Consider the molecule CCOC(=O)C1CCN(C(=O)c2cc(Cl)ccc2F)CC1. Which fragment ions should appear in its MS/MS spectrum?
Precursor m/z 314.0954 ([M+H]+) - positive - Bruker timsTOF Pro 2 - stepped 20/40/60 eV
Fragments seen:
big peaks: 128.991, 156.987, 314.096 | mid-size peaks: 108.985, 240.059, 268.054
